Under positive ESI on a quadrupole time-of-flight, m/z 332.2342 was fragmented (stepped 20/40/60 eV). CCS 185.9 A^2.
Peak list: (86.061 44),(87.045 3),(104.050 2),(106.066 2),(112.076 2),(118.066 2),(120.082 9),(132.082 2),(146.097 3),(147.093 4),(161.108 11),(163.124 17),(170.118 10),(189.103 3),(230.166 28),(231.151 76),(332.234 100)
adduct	[M+H]+
neutral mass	331.2260
fragments	231.151 C14H19N2O+, 230.166 C14H20N3+, 86.061 C4H8NO+
formula	C19H29N3O2
groups	amide, aniline nitrogen, benzene ring, piperazine
smiles	CC(C)(C)C(=O)NCCCC(=O)N1CCN(c2ccccc2)CC1
